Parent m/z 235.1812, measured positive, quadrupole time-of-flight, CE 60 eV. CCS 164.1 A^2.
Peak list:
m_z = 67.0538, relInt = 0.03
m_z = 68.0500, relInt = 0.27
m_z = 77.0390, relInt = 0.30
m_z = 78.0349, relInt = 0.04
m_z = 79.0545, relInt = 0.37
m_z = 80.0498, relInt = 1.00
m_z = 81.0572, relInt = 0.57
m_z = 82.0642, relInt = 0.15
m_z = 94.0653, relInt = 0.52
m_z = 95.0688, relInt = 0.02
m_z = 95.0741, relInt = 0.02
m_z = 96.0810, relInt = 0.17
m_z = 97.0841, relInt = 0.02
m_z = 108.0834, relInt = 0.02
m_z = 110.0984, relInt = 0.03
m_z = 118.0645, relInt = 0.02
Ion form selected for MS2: [M+H-2H2O]+. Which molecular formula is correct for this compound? C14H26N2O3. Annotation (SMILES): CCCN(CC(=O)O)C(=O)C(C)N1CCCCCC1. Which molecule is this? 2-[2-(azepan-1-yl)-N-propylpropanamido]acetic acid.
